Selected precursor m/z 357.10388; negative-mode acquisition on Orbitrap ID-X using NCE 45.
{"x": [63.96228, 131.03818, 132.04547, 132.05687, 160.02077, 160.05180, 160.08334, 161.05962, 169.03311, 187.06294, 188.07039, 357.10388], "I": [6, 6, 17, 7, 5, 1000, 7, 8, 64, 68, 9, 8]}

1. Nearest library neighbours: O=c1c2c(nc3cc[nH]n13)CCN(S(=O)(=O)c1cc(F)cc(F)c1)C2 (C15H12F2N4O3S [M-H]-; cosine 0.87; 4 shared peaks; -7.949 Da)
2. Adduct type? [M-H]-
3. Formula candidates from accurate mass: C15H25Cl2FO4 (-0.7 ppm), C22H15FN2O2 (-1.7 ppm), C17H18N4O3S (+3.3 ppm); 50 CHNOPSFCl formulas within 5 ppm
4. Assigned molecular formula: C17H18N4O3S
5. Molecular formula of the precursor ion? C17H17N4O3S-
6. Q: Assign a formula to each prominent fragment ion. 187.06294 C9H7N4O-, 169.03311 C8H9O2S-, 160.05180 C8H6N3O-
7. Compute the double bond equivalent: 11
8. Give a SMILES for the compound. CCc1ccccc1S(=O)(=O)N1CCc2nc3cc[nH]n3c(=O)c2C1
9. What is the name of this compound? 7-[(2-ethylphenyl)sulfonyl]-5,6,7,8-tetrahydropyrazolo[1,5-a]pyrido[4,3-d]pyrimidin-9(1H)-one
